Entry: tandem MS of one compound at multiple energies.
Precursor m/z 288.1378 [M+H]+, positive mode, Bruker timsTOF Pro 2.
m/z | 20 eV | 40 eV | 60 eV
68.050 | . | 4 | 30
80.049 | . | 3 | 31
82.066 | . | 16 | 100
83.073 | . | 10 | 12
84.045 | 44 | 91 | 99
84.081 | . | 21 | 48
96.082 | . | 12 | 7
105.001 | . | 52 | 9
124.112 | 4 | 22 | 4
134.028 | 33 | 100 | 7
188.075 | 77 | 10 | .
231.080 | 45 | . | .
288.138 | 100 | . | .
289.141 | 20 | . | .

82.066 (C5H8N+) becomes the base peak at high energy, while 288.138 (C12H22N3O3S+) holds that role at low energy.
Formula	C12H21N3O3S
Smiles	O=C(NC1CCN(S(=O)(=O)C2CC2)CC1)N1CCC1
